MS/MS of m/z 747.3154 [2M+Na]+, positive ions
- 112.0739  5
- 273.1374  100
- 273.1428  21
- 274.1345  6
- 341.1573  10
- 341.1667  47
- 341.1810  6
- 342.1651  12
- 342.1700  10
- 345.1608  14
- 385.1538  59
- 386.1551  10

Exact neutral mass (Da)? 362.1642
Molecular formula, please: C19H23FN2O4
Enter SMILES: N1(C(=O)C2(C(=O)O)CC2)CCC(C(=O)NCc2ccc(C)c(F)c2)CC1
Which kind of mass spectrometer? Bruker timsTOF Pro 2
CE: 60 eV
Collision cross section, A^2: 265.0
